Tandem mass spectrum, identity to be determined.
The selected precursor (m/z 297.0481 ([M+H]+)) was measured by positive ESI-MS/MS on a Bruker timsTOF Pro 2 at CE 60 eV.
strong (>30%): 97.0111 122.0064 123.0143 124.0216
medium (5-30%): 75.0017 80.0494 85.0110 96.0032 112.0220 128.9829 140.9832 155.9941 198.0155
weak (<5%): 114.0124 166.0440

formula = C11H12N4O2S2
smiles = CC(=O)NCC(=O)Nc1nc(-c2sccc2C)ns1
name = 2-acetamido-N-[3-(3-methylthiophen-2-yl)-1,2,4-thiadiazol-5-yl]acetamide
